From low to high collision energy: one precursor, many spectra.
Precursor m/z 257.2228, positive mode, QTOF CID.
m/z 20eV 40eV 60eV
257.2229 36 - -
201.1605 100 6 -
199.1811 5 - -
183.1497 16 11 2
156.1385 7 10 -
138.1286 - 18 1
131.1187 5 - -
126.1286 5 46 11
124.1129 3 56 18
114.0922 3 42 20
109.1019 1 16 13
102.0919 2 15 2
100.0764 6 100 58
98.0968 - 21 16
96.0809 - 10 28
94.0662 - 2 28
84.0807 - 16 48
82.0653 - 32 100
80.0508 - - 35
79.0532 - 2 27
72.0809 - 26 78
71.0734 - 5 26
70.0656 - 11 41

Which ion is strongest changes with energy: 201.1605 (C10H21N2O2+) at the low end, 82.0653 (C5H8N+) at the high end.
adduct	[M+H]+
fragments	201.1605 C10H21N2O2+; 183.1497 C10H19N2O+; 138.1286 C9H16N+; 126.1286 C8H16N+; 124.1129 C8H14N+; 114.0922 C6H12NO+; 109.1019 C8H13+; 102.0919 C5H12NO+
formula	C14H28N2O2
smiles	CNC(=O)C(C)(C)CNC1CC(C)(C)OC1(C)C
name	N,2,2-trimethyl-3-[(2,2,5,5-tetramethyloxolan-3-yl)amino]propanamide
